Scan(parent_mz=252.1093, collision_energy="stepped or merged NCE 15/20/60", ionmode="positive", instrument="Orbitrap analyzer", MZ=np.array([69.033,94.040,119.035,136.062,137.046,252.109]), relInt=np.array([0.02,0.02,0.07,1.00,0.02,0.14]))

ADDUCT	[M+H]+
NEUTRAL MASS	251.1018
FORMULA	C10H13N5O3
NP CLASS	Carbohydrates / Nucleosides / Purine nucleos(t)ides
SMILES	Nc1ncnc2c1ncn2C1OC(CO)CC1O
NAME	Cordycepin
MAIN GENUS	Cordyceps
